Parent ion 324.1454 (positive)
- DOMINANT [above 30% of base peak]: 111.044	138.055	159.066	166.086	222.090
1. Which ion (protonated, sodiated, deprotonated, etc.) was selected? [M+H]+
2. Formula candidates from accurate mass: C17H17N5O2 (-0.3 ppm), C14H26FNO2S2 (-2.4 ppm), C12H17F4N5O (+3.7 ppm), C14H18FN5O3 (-3.9 ppm); 17 CHNOPSFCl formulas within 5 ppm
3. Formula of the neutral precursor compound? C17H17N5O2
4. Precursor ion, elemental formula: C17H18N5O2+
5. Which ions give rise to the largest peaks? 159.066 C8H7N4+, 111.044 C6H7O2+
6. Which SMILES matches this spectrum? CCOc1cc(C2N=C(N)Nc3nc4ccccc4n32)ccc1O
7. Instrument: Orbitrap ID-X
8. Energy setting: NCE 60%
